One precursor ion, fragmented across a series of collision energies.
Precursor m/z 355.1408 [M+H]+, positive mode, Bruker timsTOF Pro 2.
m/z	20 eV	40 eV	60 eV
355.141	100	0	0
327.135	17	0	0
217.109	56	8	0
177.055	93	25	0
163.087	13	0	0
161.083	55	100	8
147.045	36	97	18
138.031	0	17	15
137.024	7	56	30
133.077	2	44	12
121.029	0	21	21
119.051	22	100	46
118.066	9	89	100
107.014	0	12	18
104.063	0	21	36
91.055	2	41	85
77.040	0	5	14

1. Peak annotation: 217.109 C11H13N4O+; 177.055 C10H9O3+; 161.083 C8H9N4+; 147.045 C9H7O2+; 137.024 C7H5O3+; 121.029 C7H5O2+; 119.051 C8H7O+; 107.014 C6H3O2+
2. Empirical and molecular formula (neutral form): C18H18N4O4
3. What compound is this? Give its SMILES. C1Oc2ccc(OCC(O)Cn3nnc(-c4ccc(C)cc4)n3)cc2O1
